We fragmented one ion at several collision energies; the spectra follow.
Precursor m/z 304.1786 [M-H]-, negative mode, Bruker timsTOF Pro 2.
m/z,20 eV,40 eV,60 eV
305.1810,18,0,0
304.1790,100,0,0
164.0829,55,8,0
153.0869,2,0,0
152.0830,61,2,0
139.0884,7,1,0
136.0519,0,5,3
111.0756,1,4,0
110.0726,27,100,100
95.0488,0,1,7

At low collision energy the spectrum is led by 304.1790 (C15H22N5O2-); at high energy, 110.0726 (C5H8N3-) takes over.
FORMULA: C15H23N5O2
SMILES: C(CCC(=O)Nc1cc(CC)n[nH]1)c1nc(C(C)(C)C)no1
